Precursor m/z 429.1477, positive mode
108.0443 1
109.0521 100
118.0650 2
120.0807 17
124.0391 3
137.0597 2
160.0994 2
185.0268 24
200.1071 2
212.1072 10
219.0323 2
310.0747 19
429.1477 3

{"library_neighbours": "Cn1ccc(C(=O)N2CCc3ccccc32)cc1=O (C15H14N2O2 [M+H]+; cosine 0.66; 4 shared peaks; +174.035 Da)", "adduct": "[M+H]+", "candidate_formulas": "C14H20N8O8 (0.0 ppm), C22H24N2O5S (-0.4 ppm), C12H28ClF3N6OS2 (-0.6 ppm), C23H25FN2OS2 (+2.8 ppm), C13H24N4O12 (+3.2 ppm); 118 CHNOPSFCl formulas within 5 ppm", "formula": "C22H24N2O5S", "smiles": "COc1ccc(OC)c(S(=O)(=O)NCC(c2ccco2)N2CCc3ccccc32)c1", "instrument": "Orbitrap ID-X", "collision_energy": "20% (normalized)"}
